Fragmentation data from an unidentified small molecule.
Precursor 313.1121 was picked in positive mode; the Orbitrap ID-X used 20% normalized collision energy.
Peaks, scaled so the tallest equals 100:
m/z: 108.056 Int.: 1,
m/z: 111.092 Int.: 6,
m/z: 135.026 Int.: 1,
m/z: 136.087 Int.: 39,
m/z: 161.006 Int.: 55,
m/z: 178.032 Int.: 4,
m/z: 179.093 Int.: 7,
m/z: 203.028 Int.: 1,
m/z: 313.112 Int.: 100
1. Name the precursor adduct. [M+H]+
2. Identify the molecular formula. C16H16N4OS
3. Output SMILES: O=C(NN=Cc1cnn(CC)c1C)c1csc2ccccc12
